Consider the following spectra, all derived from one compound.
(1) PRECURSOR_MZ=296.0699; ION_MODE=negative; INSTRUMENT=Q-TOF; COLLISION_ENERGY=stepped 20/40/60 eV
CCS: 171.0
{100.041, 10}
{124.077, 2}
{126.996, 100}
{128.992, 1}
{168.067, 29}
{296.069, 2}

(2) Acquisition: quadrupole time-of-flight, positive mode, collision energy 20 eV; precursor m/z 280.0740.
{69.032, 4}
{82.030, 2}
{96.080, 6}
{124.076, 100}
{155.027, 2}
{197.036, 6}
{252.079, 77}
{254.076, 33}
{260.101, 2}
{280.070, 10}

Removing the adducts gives 297.0772 from 296.0699 as [M-H]-; 297.0773 from 280.0740 as [M+H-H2O]+.
Which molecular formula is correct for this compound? C14H16ClNO4. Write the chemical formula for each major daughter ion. from the [M+H-H2O]+ precursor, 252.079 C13H15ClNO2+, 197.036 C10H10ClO2+, 124.076 C7H10NO+, 96.080 C6H10N+, 69.032 C4H5O+. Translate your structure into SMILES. O=C(CCCOc1ccccc1Cl)NC1(C(=O)O)CC1.
